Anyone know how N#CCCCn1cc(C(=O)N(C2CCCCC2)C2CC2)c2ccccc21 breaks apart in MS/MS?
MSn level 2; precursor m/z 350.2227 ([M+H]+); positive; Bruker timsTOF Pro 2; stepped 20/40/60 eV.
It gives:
low [≤ 5 %]: 130.0654 [C9H8N+]	143.0367 [C9H5NO+] | mid [5–30 %]: 116.0499 [C8H6N+]	144.0447 [C9H6NO+]	350.2231 [C22H28N3O+] | high [> 30 %]: 211.0874 [C13H11N2O+]
